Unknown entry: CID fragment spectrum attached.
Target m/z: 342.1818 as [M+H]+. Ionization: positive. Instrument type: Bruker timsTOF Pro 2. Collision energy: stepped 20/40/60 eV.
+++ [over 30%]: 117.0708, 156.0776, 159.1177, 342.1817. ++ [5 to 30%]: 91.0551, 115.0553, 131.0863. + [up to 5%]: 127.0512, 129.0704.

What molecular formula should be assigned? C19H23N3O3. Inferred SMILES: CC1(C)CCC(C(=O)N2CCC3(C2)NC(=O)NC3=O)c2ccccc21.
